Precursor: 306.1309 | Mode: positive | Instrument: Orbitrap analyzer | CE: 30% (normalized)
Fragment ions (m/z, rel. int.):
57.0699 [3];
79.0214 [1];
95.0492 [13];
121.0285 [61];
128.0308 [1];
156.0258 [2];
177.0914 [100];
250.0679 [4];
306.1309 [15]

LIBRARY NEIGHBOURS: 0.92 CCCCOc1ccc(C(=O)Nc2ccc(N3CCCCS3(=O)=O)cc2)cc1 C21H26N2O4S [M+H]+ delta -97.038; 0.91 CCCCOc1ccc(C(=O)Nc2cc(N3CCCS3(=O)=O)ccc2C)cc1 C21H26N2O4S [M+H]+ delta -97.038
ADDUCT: [M+H]+
FORMULA: C17H17F2NO2
DIAGNOSTIC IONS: 57.0699 = butyl cation
CLASS: Benzene and substituted derivatives / Anilides
GROUPS: amide, benzene ring, aryl fluoride
SMILES: CCCCOc1ccc(C(=O)Nc2ccc(F)cc2F)cc1
